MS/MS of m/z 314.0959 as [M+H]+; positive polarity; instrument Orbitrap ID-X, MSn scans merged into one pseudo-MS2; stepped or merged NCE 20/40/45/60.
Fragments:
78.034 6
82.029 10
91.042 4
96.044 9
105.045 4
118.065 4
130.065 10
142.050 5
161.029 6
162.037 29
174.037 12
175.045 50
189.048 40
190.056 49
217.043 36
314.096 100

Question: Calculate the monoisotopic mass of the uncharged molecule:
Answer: 313.0885
Question: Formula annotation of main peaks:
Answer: 217.043 C11H9N2OS+; 190.056 C10H10N2S+; 189.048 C10H9N2S+; 175.045 C10H9NS+; 162.037 C9H8NS+
Question: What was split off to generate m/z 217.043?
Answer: C5H7NO
Question: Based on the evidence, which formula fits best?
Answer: C16H15N3O2S
Question: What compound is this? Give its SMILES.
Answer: Cc1noc(C)c1C(=O)NCc1ccnc(-c2cccs2)c1
